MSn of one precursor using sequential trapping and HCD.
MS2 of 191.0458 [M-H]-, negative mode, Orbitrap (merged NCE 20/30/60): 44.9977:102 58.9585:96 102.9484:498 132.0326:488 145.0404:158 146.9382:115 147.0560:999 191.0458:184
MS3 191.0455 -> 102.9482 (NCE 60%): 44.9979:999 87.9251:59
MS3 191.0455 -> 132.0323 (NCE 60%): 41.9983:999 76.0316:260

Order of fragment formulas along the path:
C9H7N2O3- -(C2H3O2)-> C7H4N2O-
FORMULA: C9H8N2O3
SMILES: O=C(O)Cn1[nH]c2ccccc2c1=O
